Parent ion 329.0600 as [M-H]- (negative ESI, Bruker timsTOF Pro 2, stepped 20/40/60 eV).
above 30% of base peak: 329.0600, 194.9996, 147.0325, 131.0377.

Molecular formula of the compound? C16H14N2O4S
Structure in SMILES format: O=C1Cc2cc(S(=O)(=O)N3CCOc4ccccc43)ccc2N1
